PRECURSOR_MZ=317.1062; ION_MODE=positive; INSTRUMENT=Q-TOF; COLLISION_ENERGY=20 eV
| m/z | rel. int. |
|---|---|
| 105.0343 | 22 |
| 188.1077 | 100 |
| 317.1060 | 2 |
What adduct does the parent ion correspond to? [M+H]+
Q: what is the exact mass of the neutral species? 316.0979
Q: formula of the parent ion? C17H18ClN2O2+
What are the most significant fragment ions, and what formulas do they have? 188.1077 C12H14NO+, 105.0343 C7H5O+
How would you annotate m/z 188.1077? C12H14NO+
The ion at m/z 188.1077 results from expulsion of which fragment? C5H4ClNO
Notable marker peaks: 105.0343 = benzoyl
Which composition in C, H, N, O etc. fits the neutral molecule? C17H17ClN2O2
Unsaturation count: 10
What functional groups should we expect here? amide, benzene ring, pyridine, piperidine, aryl chloride
SMILES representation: O=C(c1ccccc1)N1CCCC(Oc2ccc(Cl)cn2)C1
